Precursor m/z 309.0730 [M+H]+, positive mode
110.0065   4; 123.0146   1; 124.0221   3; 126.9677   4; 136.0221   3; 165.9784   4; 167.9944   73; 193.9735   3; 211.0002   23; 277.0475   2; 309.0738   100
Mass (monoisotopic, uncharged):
308.0653
Formulas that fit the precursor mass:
C14H13F5S (-0.3 ppm), C10H19ClF2O4S (-1.1 ppm), C14H16N2O2S2 (+1.3 ppm), C6H15ClF2N6O2S (+7.6 ppm); 76 CHNOPSFCl formulas within 10 ppm
From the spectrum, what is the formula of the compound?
C14H16N2O2S2
SMILES:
C1(C(COC)NC(=O)c2cnc(-c3ccsc3)s2)CC1
MS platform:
Bruker timsTOF Pro 2
CE:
20/40/60 eV combined
Collision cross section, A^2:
177.3
